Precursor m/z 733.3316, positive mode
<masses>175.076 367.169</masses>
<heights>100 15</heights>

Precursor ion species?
[2M+H]+
Best-fit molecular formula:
C18H26N2O4S
What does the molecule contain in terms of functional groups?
amide, sulfonamide, benzene ring, piperidine
In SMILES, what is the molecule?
CC1(C)COc2c(C(=O)N3CCC(CNS(C)(=O)=O)CC3)cccc21
Instrument:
Bruker timsTOF Pro 2
Energy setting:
60 eV
Collision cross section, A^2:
255.1
